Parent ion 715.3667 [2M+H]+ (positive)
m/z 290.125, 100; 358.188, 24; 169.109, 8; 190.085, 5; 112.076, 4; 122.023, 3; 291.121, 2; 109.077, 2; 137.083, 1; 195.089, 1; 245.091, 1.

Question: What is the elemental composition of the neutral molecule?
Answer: C18H23N5O3
Question: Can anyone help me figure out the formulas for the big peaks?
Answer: 358.188 C18H24N5O3+; 290.125 C13H16N5O3+; 190.085 C11H12NO2+; 169.109 C7H13N4O+; 112.076 C6H10NO+
Question: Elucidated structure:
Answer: COC1CN(C(=O)c2ccc(OC3CCCC3)nc2)CC1c1c[nH]nn1
Question: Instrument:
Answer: Bruker timsTOF Pro 2
Question: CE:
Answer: 40 eV
Question: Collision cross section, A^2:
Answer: 271.2
